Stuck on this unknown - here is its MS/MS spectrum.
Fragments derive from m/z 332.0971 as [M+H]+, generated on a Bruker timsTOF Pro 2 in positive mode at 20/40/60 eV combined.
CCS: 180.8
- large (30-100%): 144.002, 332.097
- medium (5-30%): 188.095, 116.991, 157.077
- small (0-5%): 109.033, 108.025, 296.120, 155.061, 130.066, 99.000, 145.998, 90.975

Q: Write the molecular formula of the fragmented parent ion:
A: C17H16ClFN3O+
Q: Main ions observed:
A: 157.077 C10H9N2+, 144.002 C6H4ClFN+, 109.033 C6H4FN+, 108.025 C6H3FN+
Q: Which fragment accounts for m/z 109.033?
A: C6H4FN+
Q: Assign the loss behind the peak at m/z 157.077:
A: C7H7ClFNO
Q: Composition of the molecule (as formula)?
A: C17H15ClFN3O
Q: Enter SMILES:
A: N#Cc1cccc(C2CN(Cc3c(Cl)ccnc3F)CCO2)c1
Q: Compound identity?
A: 3-{4-[(4-chloro-2-fluoropyridin-3-yl)methyl]morpholin-2-yl}benzonitrile
